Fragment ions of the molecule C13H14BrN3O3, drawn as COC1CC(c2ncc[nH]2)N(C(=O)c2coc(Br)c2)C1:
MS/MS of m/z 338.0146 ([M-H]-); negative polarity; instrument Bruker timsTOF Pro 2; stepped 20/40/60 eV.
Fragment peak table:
(78.920 100) = Br-,
(105.046 35) = C6H5N2-,
(187.933 3),
(305.993 11)
CCS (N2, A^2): 168.3
